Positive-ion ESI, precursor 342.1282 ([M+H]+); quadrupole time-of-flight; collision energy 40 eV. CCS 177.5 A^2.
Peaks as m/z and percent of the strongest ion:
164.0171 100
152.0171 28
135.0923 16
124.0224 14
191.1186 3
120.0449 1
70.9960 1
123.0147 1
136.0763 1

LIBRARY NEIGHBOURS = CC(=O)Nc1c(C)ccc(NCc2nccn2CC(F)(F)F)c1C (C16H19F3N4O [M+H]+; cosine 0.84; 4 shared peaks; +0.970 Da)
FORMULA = C18H19N3O2S
FRAGMENTS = 191.1186 C11H15N2O+; 164.0171 C8H6NOS+; 152.0171 C7H6NOS+; 135.0923 C8H11N2+; 124.0224 C6H6NS+
RDBE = 11
GROUPS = amide, aniline nitrogen, benzene ring, furan, thiazole
SMILES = c1(CNc2cc(NC(=O)CC)ccc2C)cnc(-c2ccco2)s1
